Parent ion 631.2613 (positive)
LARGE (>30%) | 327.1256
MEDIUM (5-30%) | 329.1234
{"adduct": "[2M+Na]+", "formula": "C15H20N4OS", "instrument": "Bruker timsTOF Pro 2", "collision_energy": "20 eV", "ccs": "248.5"}
